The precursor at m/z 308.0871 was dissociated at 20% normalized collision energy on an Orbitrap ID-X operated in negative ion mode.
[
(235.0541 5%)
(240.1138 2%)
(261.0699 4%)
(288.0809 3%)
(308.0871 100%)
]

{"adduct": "[M-H]-", "neutral_mass": "309.0947", "formula": "C14H16FN3O2S", "precursor_ion": "C14H15FN3O2S-", "smiles": "Cc1ccc(S(=O)(=O)Nc2c3c(nn2C)CCC3)c(F)c1"}
